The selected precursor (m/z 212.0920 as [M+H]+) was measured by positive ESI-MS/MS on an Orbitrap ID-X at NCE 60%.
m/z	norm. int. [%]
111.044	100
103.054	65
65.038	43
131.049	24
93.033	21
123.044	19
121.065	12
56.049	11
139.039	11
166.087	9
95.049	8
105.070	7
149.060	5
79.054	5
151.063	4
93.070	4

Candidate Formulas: C10H13NO4 (+1.3 ppm), C8H15F2NOS (+2.3 ppm), C7H14FNO5 (-4.2 ppm)
Formula: C10H13NO4
Fragments: 111.044 C6H7O2+, 103.054 C8H7+, 65.038 C5H5+
Class: Phenylpropanoids and polyketides > Phenylpropanoic acids
Smiles: CC(N)(Cc1ccc(O)c(O)c1)C(=O)O
Name: methyldopa
